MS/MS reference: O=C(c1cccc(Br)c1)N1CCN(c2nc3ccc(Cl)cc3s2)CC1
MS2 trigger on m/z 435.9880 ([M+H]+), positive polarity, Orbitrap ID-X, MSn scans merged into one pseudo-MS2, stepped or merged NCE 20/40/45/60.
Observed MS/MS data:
strong, over 30%: [76.031 [C6H4+]; 172.960; 182.944 [C7H4BrO+]; 182.955]
medium, 5 to 30%: [50.015 [C4H2+]; 75.023 [C6H3+]; 94.041; 154.949 [C6H4Br+]; 271.108; 435.988 [C18H16BrClN3OS+]]
weak, up to 5%: [66.046]
